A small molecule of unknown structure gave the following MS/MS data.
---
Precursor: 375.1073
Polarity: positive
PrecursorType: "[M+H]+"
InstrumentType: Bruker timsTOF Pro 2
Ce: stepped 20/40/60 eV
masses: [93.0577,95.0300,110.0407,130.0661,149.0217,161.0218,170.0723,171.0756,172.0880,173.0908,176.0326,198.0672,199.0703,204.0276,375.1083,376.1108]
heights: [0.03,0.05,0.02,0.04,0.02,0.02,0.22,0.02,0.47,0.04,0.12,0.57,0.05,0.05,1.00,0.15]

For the [M+H]+ case the neutral comes to 375.1073 - 1.0073 = 374.1000 Da.
Mass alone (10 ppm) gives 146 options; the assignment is C18H13F3N4O2, error +2.6 ppm, RDBE 13.
Identify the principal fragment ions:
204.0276 C8H5F3NO2+, loss of C10H9N3
176.0326 C7H5F3NO+, loss of C11H9N3O
Likely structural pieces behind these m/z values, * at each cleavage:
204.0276 *C(=O)Nc1cccc(OC(F)(F)F)c1
176.0326 *Nc1cccc(OC(F)(F)F)c1
Identity: 4-[(pyrimidin-2-yl)amino]-N-[3-(trifluoromethoxy)phenyl]benzamide, C18H13F3N4O2, structure O=C(Nc1cccc(OC(F)(F)F)c1)c1ccc(Nc2ncccn2)cc1.
